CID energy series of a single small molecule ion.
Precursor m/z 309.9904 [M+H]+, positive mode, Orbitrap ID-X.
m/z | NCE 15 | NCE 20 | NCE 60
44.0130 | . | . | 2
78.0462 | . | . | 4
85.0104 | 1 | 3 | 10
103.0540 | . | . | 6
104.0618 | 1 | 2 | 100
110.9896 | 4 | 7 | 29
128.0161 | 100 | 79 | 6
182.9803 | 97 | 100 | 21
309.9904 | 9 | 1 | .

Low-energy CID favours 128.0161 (C5H6NOS+), whereas high-energy CID favours 104.0618 (C8H8+).
{"fragments": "182.9803 C8H8Br+; 128.0161 C5H6NOS+; 110.9896 C5H3OS+; 104.0618 C8H8+; 85.0104 C4H5S+", "formula": "C13H12BrNOS", "smiles": "CC(NC(=O)c1cccs1)c1ccc(Br)cc1"}
